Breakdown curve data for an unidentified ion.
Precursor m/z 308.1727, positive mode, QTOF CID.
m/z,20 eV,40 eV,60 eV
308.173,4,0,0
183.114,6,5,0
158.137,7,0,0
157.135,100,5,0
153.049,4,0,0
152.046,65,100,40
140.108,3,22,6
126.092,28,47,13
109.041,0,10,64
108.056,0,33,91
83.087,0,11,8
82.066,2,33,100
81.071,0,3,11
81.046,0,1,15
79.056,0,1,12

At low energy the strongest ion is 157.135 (C8H17N2O+), but at high energy 82.066 (C5H8N+) outgrows it.
- Which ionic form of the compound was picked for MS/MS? [M+H]+
- Which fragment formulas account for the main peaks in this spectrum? 157.135 C8H17N2O+, 152.046 C6H6N3O2+, 140.108 C8H14NO+, 126.092 C7H12NO+, 109.041 C5H5N2O+, 108.056 C5H6N3+, 83.087 C6H11+, 82.066 C5H8N+
- Molecular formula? C14H21N5O3
- Translate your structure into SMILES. CNC(=O)CC1CCN(C(=O)Nc2ccnc(OC)n2)CC1
